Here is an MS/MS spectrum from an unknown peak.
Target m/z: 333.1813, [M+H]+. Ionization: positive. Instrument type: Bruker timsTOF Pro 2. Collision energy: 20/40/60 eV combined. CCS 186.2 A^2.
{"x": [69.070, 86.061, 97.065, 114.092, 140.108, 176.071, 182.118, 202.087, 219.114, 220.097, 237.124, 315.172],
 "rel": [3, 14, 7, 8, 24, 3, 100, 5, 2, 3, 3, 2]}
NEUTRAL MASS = 332.1736
PRECURSOR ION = C18H25N2O4+
FRAGMENTS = 220.097 C12H14NO3+, 202.087 C12H12NO2+, 182.118 C10H16NO2+, 176.071 C10H10NO2+, 140.108 C8H14NO+, 114.092 C6H12NO+, 97.065 C6H9O+, 86.061 C4H8NO+
FORMULA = C18H24N2O4
RDBE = 8
GROUPS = carboxylic acid; amide; benzene ring
SMILES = C1CCC(C(=O)NC(C)CC(=O)Nc2cc(C(=O)O)ccc2C)C1
